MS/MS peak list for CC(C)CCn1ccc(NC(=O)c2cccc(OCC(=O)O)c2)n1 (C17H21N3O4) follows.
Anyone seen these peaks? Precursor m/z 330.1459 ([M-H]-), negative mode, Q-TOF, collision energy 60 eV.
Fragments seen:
30-100% at m/z 93.0339, 108.0199, 200.0459.
5-30% at m/z 92.0268, 118.0296, 121.0292, 146.0236, 173.0352, 178.0982, 199.0395, 202.0621, 214.0619.
0-5% at m/z 65.0141, 159.0561, 161.0375, 171.0561.
CCS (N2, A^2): 176.3
